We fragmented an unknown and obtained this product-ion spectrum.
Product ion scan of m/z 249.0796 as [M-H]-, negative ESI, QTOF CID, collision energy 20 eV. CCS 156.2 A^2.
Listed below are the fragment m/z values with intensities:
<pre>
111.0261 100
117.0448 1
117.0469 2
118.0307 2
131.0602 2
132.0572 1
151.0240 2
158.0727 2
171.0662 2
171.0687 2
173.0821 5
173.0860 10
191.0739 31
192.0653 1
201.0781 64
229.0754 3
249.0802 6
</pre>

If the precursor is [M-H]-, then M = 249.0796 + 1.0073 = 250.0869 Da.
There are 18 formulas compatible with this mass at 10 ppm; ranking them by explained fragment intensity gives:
C11H11FN4O2 +1.1 ppm, 99%
C8H12F2N4O3 -3.5 ppm, 96%
C12H15N2O2P -1.0 ppm, 94%
Best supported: C11H11FN4O2, mass error +1.1 ppm, RDBE 8.
Which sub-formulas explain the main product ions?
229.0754 C11H9N4O2-, loss of hydrogen fluoride (FH)
201.0781 C10H9N4O-, loss of CHFO
191.0739 C9H8FN4-, loss of C2H2O2
173.0821 C9H9N4-, loss of C2HFO2
111.0261 C6H4FO-, loss of C5H6N4O
This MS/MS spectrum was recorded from Cn1cnnc1NC(=O)COc1ccccc1F, which has the formula C11H11FN4O2.
